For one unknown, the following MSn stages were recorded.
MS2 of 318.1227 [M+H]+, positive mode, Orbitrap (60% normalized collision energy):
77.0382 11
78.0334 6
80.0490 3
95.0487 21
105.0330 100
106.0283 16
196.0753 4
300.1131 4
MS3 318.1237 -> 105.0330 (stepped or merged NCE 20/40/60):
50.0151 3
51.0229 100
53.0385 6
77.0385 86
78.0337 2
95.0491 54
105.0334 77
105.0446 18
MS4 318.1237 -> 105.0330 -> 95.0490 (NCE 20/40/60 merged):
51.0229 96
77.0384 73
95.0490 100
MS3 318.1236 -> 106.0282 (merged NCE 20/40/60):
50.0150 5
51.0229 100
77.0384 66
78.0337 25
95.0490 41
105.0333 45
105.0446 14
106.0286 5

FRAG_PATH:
C19H16N3O2+ -(C12H11N3O)-> C7H5O+
C19H16N3O2+ -(C13H12N2O)-> C6H4NO+
What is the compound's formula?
C19H15N3O2
Translate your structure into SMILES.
O=C(Nc1ccc(NC(=O)c2cccnc2)cc1)c1ccccc1
Identified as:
N-[4-(benzoylamino)phenyl]nicotinamide
